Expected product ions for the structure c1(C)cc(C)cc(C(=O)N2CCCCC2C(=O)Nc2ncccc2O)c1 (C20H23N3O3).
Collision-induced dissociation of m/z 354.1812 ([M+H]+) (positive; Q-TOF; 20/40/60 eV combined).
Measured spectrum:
strong (>30%): 105.0708 133.0660 216.1390 244.1347
weak (<5%): 77.0395 79.0555 103.0550 336.1716
